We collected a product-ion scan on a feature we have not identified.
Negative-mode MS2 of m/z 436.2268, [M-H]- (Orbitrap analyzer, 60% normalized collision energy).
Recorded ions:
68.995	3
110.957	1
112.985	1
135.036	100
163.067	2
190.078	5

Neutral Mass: 437.2339
Precursor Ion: C23H27FN7O-
Formula: C23H28FN7O
Rdbe: 13
Groups: tertiary amine; urea; benzene ring; piperazine; aryl fluoride
Smiles: CC(C)(C)c1ccc(NC(=O)N2CCN(Cc3nnnn3-c3ccc(F)cc3)CC2)cc1
